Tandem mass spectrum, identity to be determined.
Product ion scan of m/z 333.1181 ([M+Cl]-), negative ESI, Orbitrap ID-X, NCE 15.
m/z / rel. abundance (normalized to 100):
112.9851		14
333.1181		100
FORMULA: C15H20F2N2O2
SMILES: N(Cc1ccc(C(F)F)cc1)C(=O)NC1CCOC1(C)C
